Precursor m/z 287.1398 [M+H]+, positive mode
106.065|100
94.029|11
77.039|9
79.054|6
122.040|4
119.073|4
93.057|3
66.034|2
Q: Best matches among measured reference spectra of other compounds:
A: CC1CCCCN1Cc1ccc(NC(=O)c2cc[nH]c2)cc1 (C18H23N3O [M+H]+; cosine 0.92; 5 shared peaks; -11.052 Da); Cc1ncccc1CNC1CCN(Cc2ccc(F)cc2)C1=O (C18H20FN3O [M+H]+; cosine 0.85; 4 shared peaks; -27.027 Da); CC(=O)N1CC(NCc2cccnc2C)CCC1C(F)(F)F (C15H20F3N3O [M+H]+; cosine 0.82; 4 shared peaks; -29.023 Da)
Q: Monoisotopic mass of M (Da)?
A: 286.1317
Q: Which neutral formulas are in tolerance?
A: C10H24Cl2N4O (-0.7 ppm), C16H18N2O3 (+2.7 ppm), C8H22N4O5S (+5.0 ppm), C14H15FN6 (-5.9 ppm); 31 CHNOPSFCl formulas within 10 ppm
Q: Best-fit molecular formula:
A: C16H18N2O3
Q: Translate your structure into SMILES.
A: COC(=O)C(C)Cc1ccc(NC(=O)c2ccc[nH]2)cc1
Q: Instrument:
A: Bruker timsTOF Pro 2
Q: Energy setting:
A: 60 eV
Q: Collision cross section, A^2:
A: 170.6
